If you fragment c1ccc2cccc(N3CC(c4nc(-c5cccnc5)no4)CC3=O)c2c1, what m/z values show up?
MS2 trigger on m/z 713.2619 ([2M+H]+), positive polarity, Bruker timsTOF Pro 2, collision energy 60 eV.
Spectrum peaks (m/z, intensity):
* 120.0559 | 39.5 "C6H6N3+"
* 156.0813 | 18.8 "C11H10N+"
* 174.0665 | 8.2 "C9H8N3O+"
* 202.0593 | 3.1 "C10H8N3O2+"
* 208.0763 | 2.6 "C14H10NO+"
* 210.0911 | 11.1 "C14H12NO+"
* 357.1349 | 100.0 "C21H17N4O2+"
